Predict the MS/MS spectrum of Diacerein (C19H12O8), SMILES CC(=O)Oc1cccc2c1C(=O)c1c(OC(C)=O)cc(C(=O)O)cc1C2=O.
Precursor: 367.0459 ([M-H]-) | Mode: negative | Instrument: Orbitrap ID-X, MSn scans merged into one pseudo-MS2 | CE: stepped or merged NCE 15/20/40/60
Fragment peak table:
- S (> 30 %): 239.0341, 281.0443, 211.0393, 263.0340
- M (5–30 %): 323.0549, 59.0133, 235.0392, 299.0548, 183.0445, 367.0448, 210.0315, 167.0497
